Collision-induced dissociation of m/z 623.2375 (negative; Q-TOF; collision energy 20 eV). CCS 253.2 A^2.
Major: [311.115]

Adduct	[2M-H]-
Formula	C16H16N4O3
